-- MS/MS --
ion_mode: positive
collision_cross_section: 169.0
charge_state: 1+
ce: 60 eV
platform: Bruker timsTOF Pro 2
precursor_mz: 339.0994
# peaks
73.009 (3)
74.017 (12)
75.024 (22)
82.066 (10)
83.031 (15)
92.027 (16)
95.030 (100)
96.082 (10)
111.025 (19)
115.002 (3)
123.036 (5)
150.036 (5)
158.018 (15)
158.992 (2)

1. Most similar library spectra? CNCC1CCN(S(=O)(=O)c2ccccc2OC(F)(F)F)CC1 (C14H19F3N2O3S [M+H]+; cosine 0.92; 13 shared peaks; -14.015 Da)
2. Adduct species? [M+H]+
3. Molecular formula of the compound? C13H17F3N2O3S
4. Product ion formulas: 96.082 C6H10N+; 82.066 C5H8N+
5. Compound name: 1-{1-[2-(trifluoromethoxy)benzenesulfonyl]piperidin-4-yl}methanamine
6. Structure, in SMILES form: NCC1CCN(S(=O)(=O)c2ccccc2OC(F)(F)F)CC1
